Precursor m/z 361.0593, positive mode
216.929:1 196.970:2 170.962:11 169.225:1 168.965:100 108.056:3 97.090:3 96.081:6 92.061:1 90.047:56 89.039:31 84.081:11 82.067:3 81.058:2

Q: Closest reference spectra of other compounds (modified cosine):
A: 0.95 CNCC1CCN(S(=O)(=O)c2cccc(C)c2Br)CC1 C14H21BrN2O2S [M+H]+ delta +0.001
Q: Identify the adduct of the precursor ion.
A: [M+H]+
Q: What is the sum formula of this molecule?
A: C14H21BrN2O2S
Q: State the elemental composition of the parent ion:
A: C14H22BrN2O2S+
Q: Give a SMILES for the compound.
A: CNCC1CCN(S(=O)(=O)c2cc(C)ccc2Br)CC1
Q: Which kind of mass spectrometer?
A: Bruker timsTOF Pro 2
Q: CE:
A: 60 eV
Q: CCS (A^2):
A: 169.6
